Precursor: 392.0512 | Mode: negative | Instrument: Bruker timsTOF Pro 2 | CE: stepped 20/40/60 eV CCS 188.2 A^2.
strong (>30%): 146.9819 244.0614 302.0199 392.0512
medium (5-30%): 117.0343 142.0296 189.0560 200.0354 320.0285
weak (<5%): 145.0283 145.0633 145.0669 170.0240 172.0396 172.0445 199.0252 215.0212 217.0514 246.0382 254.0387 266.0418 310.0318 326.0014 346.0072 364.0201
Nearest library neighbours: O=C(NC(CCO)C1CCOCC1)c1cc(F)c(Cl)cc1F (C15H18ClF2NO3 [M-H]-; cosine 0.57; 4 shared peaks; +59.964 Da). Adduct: [M-H]-. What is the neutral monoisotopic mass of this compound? 393.0579. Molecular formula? C19H14ClF2NO4. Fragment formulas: 302.0199 C16H7ClF2NO-; 244.0614 C13H10NO4-; 200.0354 C11H6NO3-; 189.0560 C11H9O3-; 146.9819 C6H2ClF2-. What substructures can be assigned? ester, amide, benzene ring, furan, aryl fluoride, aryl chloride. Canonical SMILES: CCOC(=O)c1oc2ccccc2c1CNC(=O)c1cc(F)c(F)cc1Cl.
